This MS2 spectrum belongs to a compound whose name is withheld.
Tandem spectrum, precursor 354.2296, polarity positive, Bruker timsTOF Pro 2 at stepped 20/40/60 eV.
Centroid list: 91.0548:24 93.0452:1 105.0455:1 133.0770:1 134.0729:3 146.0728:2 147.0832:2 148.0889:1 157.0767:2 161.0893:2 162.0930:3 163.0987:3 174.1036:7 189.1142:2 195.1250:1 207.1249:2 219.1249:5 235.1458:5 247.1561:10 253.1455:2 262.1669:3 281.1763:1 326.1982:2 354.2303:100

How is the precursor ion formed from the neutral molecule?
[M+H]+
Empirical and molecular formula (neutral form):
C20H27N5O
Propose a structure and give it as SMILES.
Cc1nc(C(=O)N(C)C)nc(N2CCC(NCc3ccccc3)C2)c1C
